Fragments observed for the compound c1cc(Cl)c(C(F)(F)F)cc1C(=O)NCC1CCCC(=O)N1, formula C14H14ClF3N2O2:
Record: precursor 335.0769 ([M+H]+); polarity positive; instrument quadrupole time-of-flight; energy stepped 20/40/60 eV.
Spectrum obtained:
strong (30-100%): m/z 178.9878 [C7H3ClF3+] 206.9834 [C8H3ClF3O+] 317.0673 [C14H13ClF3N2O+] 335.0773 [C14H15ClF3N2O2+]
medium (5-30%): m/z 112.0767 [C6H10NO+]
weak (0-5%): m/z 144.0188 318.0505 [C14H12ClF3NO2+]
Collision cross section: 177.5
